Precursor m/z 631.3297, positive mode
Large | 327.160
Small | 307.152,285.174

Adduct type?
[2M+Na]+
Write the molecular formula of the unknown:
C16H21FN4O
Which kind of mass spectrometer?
Bruker timsTOF Pro 2
Collision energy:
60 eV
CCS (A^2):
243.3
